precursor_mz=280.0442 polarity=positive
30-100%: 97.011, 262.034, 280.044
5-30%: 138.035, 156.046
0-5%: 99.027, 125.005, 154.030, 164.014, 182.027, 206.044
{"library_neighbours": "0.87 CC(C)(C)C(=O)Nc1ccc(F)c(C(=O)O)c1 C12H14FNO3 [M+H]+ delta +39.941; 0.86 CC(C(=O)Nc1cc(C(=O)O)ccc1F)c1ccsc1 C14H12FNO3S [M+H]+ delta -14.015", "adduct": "[M+H]+", "neutral_mass": "279.0365", "formula": "C13H10FNO3S", "precursor_ion": "C13H11FNO3S+", "smiles": "O=C(Cc1ccsc1)Nc1ccc(F)c(C(=O)O)c1", "instrument": "Bruker timsTOF Pro 2", "collision_energy": "20 eV", "ccs": "164.0"}
